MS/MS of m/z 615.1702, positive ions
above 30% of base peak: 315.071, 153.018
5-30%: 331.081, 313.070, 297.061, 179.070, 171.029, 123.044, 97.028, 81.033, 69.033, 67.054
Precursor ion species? [M+H-H2O]+
Calculate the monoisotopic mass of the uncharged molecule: 632.1741
Which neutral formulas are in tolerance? C28H39ClF5O2PS2 (-0.5 ppm), C30H32O15 (-1.0 ppm), C38H27F3N2O2S (-1.7 ppm), C30H28F4N4O5S (+2.9 ppm); 539 CHNOPSFCl formulas within 5 ppm
Anyone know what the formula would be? C30H32O15
Main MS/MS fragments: 315.071 C13H15O9+; 171.029 C7H7O5+; 153.018 C7H5O4+
What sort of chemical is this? Lipids and lipid-like molecules / Prenol lipids
NP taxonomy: Terpenoids; Monoterpenoids; Pinane monoterpenoids
Write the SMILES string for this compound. CC12CC3(O)OC(O1)C1(COC(=O)c4ccccc4)C3CC21OC1OC(COC(=O)c2cc(O)c(O)c(O)c2)C(O)C(O)C1O
Which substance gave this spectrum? galloylpaeoniflorin
Genus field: Paeonia
Instrument: Orbitrap ID-X
Which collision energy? NCE 15/20/60 merged
